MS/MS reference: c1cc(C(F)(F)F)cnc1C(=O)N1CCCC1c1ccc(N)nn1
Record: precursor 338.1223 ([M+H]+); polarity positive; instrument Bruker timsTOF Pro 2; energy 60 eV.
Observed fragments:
133.0638 ... 100
146.0217 ... 25 = C6H3F3N+
148.0873 ... 25 = C8H10N3+
131.0607 ... 18 = C8H7N2+
146.0717 ... 18 = C8H8N3+
104.0496 ... 11 = C7H6N+
77.0387 ... 10
106.0524 ... 8
121.0766 ... 8 = C7H9N2+
94.0653 ... 8
132.0595 ... 7
80.0496 ... 6 = C5H6N+
105.0476 ... 5
78.0341 ... 4 = C5H4N+
129.0451 ... 4 = C8H5N2+
106.0649 ... 4
CCS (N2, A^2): 176.4
